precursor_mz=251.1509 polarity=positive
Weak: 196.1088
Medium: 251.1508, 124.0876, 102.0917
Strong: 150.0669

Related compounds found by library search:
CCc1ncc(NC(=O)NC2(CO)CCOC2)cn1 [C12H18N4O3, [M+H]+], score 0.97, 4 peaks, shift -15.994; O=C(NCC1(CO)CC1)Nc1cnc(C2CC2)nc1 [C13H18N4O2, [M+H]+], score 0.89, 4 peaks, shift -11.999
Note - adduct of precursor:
[M+H]+
Formula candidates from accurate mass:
C9H19FN4O3 (-2.0 ppm), C12H18N4O2 (+2.6 ppm), C12H26OS2 (+4.5 ppm), C11H23ClN2O2 (-4.7 ppm), C7H19ClN8 (+6.0 ppm); 7 CHNOPSFCl formulas within 10 ppm
Candidate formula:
C12H18N4O2
Hydrogen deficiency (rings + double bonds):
6
Putative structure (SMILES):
CCc1ncc(NC(=O)NC2(CO)CCC2)cn1
Which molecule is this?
1-(2-ethylpyrimidin-5-yl)-3-[1-(hydroxymethyl)cyclobutyl]urea
Which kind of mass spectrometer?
Bruker timsTOF Pro 2
Collision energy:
20 eV
Collision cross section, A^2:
160.6
